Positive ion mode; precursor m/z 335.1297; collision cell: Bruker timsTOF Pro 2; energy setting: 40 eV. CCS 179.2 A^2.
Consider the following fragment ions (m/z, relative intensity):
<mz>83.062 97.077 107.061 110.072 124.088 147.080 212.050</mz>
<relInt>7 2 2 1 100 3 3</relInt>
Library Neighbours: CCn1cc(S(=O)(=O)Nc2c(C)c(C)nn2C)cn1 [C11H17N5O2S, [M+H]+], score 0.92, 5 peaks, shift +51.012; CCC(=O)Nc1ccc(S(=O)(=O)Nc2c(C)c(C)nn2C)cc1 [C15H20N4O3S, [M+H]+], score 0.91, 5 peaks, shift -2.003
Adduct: [M+H]+
Formula: C14H18N6O2S
Precursor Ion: C14H19N6O2S+
Smiles: Cc1nn(C)c(NS(=O)(=O)c2cnc3c(c2)c(C)nn3C)c1C
